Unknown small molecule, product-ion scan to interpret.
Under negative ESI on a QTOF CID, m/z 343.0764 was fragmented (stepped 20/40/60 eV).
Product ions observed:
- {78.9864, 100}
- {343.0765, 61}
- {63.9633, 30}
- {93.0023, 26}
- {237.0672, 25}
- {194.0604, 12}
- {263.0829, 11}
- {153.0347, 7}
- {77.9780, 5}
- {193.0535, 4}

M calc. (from [M-H]-): 343.0764 + 1.0073 = 344.0837 Da
Taking C17H16N2O4S from the 99 candidates at 10 ppm (+1.7 ppm error, RDBE 11).
MS2 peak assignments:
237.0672 C14H9N2O2-, loss of C3H6O2S
194.0604 C13H8NO-, loss of C4H7NO3S
93.0023 C2H5O2S-, loss of C15H10N2O2
78.9864 CH3O2S-, loss of C16H12N2O2
63.9633 O2S-, loss of C17H15N2O2
Matched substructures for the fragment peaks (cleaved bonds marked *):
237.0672 *NC(=O)c1ccc2noc(-c3ccccc3)c2c1
194.0604 *c1ccc2noc(-c3ccccc3)c2c1
93.0023 *CS(C)(=O)=O
78.9864 *S(C)(=O)=O
Structure: o1nc2ccc(C(=O)NCCS(C)(=O)=O)cc2c1-c1ccccc1 (C17H16N2O4S).
